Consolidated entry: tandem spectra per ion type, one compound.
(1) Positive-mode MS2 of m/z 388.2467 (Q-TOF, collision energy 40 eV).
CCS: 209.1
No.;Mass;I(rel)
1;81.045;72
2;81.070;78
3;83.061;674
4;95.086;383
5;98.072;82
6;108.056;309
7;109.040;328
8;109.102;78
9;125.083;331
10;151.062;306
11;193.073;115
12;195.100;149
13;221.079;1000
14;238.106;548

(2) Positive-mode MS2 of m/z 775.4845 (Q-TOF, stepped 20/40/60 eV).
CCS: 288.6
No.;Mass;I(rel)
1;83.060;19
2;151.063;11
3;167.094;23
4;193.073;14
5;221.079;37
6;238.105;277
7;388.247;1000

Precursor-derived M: 387.2394 from 388.2467 as [M+H]+, 387.2386 from 775.4845 as [2M+H]+.
Question: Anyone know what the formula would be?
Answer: C19H29N7O2
Question: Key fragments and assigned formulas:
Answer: from the [2M+H]+ precursor, 388.247 C19H30N7O2+, 238.105 C8H12N7O2+, 221.079 C8H9N6O2+
Question: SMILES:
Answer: Cc1nc(Cn2nnc(NC(=O)NC3CCC4(CCCCC4)CC3)c2C)no1
Question: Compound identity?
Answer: 3-{5-methyl-1-[(5-methyl-1,2,4-oxadiazol-3-yl)methyl]-1H-1,2,3-triazol-4-yl}-1-{spiro[5.5]undecan-3-yl}urea
